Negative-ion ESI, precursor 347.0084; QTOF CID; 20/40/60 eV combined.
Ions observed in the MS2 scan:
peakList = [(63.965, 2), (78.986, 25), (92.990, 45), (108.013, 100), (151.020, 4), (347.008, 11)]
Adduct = [M-H]-
Formula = C12H17BrN2O3S
Groups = amide, sulfonamide, benzene ring, aryl bromide
Smiles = CNS(=O)(=O)CC(=O)NC(C)Cc1ccccc1Br
